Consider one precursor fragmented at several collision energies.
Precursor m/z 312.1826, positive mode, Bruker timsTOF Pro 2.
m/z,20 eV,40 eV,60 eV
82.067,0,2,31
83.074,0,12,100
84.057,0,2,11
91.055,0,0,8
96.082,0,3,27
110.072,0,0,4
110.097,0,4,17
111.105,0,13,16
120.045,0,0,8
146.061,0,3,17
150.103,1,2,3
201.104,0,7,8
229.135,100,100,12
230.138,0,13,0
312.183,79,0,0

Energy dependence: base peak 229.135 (C14H17N2O+) at low CE -> 83.074 (C5H9N+) at high CE.
1. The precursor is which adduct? [M+H]+
2. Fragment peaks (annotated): 229.135 C14H17N2O+; 146.061 C9H8NO+; 111.105 C7H13N+; 110.097 C7H12N+; 96.082 C6H10N+; 84.057 C3H6N3+; 83.074 C5H9N+; 82.067 C5H8N+
3. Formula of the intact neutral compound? C17H21N5O
4. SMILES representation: Cc1nc(C2CCCCN2CCOc2ccccc2C#N)n[nH]1
